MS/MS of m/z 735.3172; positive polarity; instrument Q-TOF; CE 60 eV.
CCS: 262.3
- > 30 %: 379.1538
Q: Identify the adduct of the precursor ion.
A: [2M+Na]+
Q: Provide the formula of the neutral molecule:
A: C22H20N4O
